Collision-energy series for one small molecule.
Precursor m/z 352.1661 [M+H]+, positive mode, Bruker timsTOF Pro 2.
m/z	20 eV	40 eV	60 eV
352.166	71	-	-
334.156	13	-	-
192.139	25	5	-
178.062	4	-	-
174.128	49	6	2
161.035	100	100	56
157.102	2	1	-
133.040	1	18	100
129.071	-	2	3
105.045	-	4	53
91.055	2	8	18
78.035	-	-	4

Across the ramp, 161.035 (C8H5N2O2+) is the base peak at the low end and 133.040 (C7H5N2O+) at the high end.
- Peak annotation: 334.156 C20H20N3O2+, 192.139 C12H18NO+, 174.128 C12H16N+, 161.035 C8H5N2O2+, 133.040 C7H5N2O+, 105.045 C6H5N2+, 91.055 C7H7+
- Which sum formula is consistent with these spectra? C20H21N3O3
- Connectivity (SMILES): O=C(c1ccc2[nH]c(=O)[nH]c2c1)N1CCCC1(CO)Cc1ccccc1
